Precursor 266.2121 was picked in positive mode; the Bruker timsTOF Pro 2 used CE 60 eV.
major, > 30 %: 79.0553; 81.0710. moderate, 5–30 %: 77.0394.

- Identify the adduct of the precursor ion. [M+H]+
- Which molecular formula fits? C16H27NO2
- Parent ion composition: C16H28NO2+
- Which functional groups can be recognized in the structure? carboxylic acid, secondary amine
- Structure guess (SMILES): C=CCC1(CNC2CCC(C(=O)O)CC2)CCCC1
